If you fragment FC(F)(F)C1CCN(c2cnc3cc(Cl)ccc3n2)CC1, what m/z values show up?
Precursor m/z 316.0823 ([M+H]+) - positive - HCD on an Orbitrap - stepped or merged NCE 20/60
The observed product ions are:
ProductMz | 316.0821 | 165.0213 | 314.0665 | 163.0056 | 180.0322 | 192.0321 | 97.0446
I | 100 | 13 | 12 | 6 | 5 | 5 | 4
